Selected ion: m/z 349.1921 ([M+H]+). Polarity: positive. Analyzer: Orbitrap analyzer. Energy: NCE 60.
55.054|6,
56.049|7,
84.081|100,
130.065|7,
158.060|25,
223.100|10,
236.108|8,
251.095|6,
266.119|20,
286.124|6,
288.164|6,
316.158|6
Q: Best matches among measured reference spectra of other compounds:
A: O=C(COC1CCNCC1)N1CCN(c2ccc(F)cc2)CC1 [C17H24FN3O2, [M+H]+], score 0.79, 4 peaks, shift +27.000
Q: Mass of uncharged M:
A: 348.1838
Q: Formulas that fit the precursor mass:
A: C9H23F3N8O3 (+0.9 ppm), C22H24N2O2 (+3.0 ppm), C19H28ClF3 (+4.8 ppm); 22 CHNOPSFCl formulas within 5 ppm
Q: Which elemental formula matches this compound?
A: C22H24N2O2
Q: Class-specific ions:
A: 84.081 = tetrahydropyridinium (piperidine type)
Q: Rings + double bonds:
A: 12
Q: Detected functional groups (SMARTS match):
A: alcohol, methoxy, secondary amine, benzene ring, pyridine, piperidine
Q: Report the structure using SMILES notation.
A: COc1ccc(-c2cc(C(O)C3CCCCN3)c3ccccc3n2)cc1
